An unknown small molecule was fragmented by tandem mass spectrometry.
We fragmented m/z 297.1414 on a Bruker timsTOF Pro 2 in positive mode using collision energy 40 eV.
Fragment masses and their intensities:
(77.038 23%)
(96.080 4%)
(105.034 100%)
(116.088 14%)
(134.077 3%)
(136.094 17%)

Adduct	[M+H]+
Formula	C15H18F2N2O2
Smiles	c1(C(=O)NCC(=O)N2CCC(F)(F)C(C)C2)ccccc1
